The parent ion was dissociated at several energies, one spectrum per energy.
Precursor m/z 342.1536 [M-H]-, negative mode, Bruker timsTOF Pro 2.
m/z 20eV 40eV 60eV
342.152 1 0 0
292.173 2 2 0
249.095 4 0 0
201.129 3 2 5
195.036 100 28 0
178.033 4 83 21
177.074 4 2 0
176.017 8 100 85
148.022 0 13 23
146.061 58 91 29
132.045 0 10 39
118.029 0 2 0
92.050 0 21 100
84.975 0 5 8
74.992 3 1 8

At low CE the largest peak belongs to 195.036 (C9H9NO2S-); by high CE, 92.050 (C6H6N-) is largest.
FRAGMENTS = 195.036 C9H9NO2S-; 178.033 C9H8NOS-; 176.017 C9H6NOS-; 148.022 C8H6NS-; 146.061 C9H8NO-; 132.045 C8H6NO-; 92.050 C6H6N-
FORMULA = C20H25NO2S
SMILES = CC(C)(C)c1ccc(CS(=O)CCC(=O)Nc2ccccc2)cc1
